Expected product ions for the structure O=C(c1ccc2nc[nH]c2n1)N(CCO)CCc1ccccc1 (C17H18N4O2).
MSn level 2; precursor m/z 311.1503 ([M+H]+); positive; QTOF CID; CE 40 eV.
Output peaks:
77.040 <5.5> (C6H5+)
79.055 <7.5> (C6H7+)
103.055 <7.3> (C8H7+)
105.070 <100.0> (C8H9+)
118.040 <69.0> (C6H4N3+)
119.086 <2.8> (C9H11+)
136.050 <2.0>
146.035 <8.7> (C7H4N3O+)
148.113 <11.1> (C10H14N+)
164.047 <2.5>
189.078 <9.0> (C9H9N4O+)
